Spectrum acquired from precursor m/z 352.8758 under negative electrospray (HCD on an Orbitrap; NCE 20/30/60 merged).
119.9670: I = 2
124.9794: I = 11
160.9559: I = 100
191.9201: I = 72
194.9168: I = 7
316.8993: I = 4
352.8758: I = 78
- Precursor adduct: [M-H]-
- What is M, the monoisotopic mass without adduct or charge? 353.8843
- Proposed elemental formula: C12H6Cl4O2S
- Ring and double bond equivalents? 8
- Any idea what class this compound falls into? Aryl thioethers
- SMILES: Oc1c(Cl)cc(Cl)cc1Sc1cc(Cl)cc(Cl)c1O
- Which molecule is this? bithionol
